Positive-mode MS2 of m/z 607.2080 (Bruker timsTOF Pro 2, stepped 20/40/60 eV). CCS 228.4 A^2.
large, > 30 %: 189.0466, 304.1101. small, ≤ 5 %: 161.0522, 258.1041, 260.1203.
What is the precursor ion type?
[2M+H]+
Monoisotopic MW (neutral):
303.1019
What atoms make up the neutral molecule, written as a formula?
C15H14FN3O3
Interpreted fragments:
258.1041 C14H13FN3O+
Structure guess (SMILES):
c1(-n2cccn2)ccc(C(=O)N2CCCC2C(=O)O)cc1F
Identity:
(2R)-1-[3-fluoro-4-(1H-pyrazol-1-yl)benzoyl]pyrrolidine-2-carboxylic acid
